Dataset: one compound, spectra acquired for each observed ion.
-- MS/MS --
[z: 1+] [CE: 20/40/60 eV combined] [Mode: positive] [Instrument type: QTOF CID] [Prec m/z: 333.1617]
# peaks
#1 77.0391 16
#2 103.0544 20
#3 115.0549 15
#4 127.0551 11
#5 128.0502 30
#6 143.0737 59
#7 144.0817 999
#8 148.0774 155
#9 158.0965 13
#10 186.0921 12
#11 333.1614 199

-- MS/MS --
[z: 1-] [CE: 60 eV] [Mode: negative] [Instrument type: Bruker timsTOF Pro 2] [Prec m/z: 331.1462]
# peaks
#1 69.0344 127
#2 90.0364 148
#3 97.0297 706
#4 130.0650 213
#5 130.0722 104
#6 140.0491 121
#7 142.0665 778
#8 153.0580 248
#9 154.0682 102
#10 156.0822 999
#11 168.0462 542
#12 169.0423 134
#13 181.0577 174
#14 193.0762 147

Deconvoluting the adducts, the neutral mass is 332.1544 from 333.1617 as [M+H]+; 332.1535 from 331.1462 as [M-H]-.
{"formula": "C18H21FN2O3", "fragments": "from the [M-H]- precursor, 168.0462 C8H7FNO2-; 153.0580 C11H7N-; 130.0650 C9H8N-; 97.0297 C5H5O2-; 90.0364 C3H5FNO-", "smiles": "Cn1cc(CCC(=O)N2CCC(C(F)C(=O)O)C2)c2ccccc21"}
